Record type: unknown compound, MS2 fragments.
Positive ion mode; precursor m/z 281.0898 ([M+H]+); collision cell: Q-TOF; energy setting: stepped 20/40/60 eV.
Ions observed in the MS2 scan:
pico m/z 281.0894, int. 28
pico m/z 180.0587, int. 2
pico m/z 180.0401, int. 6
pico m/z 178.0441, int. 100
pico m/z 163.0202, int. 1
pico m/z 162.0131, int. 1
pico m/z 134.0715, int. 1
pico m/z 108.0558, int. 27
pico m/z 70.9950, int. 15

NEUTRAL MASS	280.0816
PRECURSOR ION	C12H17N4S2+
FRAGMENTS	178.0441 C8H8N3S+, 70.9950 C3H3S+
FORMULA	C12H16N4S2
RDBE	7
GROUPS	tertiary amine; thioether; pyrazole; thiazole
SMILES	Cn1cc(-c2nc(CN3CCSCC3)cs2)cn1
